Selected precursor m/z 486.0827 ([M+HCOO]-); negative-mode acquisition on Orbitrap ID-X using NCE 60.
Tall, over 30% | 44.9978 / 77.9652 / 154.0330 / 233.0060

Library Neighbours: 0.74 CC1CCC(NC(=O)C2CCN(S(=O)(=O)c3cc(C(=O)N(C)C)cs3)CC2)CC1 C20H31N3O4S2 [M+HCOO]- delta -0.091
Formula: C18H23N3O4S3
Precursor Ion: C19H24N3O6S3-
Smiles: C1CC(C(=O)NCc2cccs2)CCN1S(=O)(=O)c1cc(C(=O)N(C)C)cs1
Name: 1-{[4-(DIMETHYLCARBAMOYL)THIOPHEN-2-YL]SULFONYL}-N-[(THIOPHEN-2-YL)METHYL]PIPERIDINE-4-CARBOXAMIDE
